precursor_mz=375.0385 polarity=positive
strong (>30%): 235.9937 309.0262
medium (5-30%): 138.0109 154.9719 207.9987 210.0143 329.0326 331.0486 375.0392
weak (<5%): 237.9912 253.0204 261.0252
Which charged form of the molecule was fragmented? [M+H]+
What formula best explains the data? C15H13ClF2N2O3S
Fragment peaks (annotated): 329.0326 C14H12ClF2N2OS+; 309.0262 C14H11ClFN2OS+; 235.9937 C11H7ClNOS+; 210.0143 C10H9ClNS+; 207.9987 C10H7ClNS+
Which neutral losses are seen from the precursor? CH2O2 (formic acid (or H2O + CO)) to 329.0326
Inferred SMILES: Cc1nc(-c2ccc(Cl)cc2)sc1C(=O)NC(CC(F)F)C(=O)O
Instrument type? Bruker timsTOF Pro 2
Collision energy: 40 eV
Collision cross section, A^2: 186.2
